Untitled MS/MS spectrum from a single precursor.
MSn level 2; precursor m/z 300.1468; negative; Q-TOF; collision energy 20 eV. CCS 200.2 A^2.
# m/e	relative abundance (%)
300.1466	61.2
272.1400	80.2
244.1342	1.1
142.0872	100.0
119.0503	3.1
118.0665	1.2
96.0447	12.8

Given [M-H]-, one obtains M = 300.1468 + 1.0073 = 301.1541 Da.
Exam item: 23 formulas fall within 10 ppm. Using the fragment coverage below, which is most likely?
C15H19N5O2 +0.7 ppm, 100%
C12H20FN5O3 -3.1 ppm, 100%
C13H24N3O3P -4.8 ppm, 100%
C10H19F4N5O +5.0 ppm, 98%
C14H24ClN3O2 -5.4 ppm, 100%
Result: C15H19N5O2 (+0.7 ppm, RDBE 9). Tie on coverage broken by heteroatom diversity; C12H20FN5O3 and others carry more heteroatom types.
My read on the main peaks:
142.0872 C7H12NO2-, loss of C8H6N4
119.0503 C8H7O-, loss of C7H11N5O
96.0447 C5H6NO-, loss of C10H12N4O
Formula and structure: C15H19N5O2; CCOC1CC(C(=O)NCc2ccc(-c3nnn[nH]3)cc2)C1
Mirror-image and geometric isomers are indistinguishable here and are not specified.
